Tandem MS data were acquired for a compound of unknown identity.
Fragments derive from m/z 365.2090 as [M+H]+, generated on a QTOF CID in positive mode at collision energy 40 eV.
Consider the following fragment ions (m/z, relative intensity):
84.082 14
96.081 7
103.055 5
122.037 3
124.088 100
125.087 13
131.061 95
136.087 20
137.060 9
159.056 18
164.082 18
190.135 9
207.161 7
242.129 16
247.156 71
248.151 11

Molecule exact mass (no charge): 364.2012. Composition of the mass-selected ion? C20H25N6O+. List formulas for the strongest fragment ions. 247.156 C13H19N4O+; 159.056 C9H7N2O+; 136.087 C7H10N3+; 131.061 C8H7N2+; 124.088 C6H10N3+. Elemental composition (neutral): C20H24N6O. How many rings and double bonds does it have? 12. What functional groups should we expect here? amide, benzene ring, piperidine, pyrazole. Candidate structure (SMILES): O=C(Cn1cc2ccccc2n1)N1CCCCC1c1nnc2n1CCCC2.
